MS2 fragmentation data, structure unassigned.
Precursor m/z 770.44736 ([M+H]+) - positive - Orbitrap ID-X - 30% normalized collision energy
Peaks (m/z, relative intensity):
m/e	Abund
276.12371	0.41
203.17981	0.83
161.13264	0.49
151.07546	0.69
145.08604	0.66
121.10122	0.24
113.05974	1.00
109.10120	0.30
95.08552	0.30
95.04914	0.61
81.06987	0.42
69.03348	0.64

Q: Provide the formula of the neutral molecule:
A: C43H63NO11
Q: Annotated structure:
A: C1(OC)CC(OC2C(C)=CCC3CC(CC4(CCC(C)C(C5CCCCC5)O4)O3)OC(=O)C3C=C(C)C(=NO)C4OCC(=CC=CC2C)C34O)OC(C)C1O
Q: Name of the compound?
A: selamectin
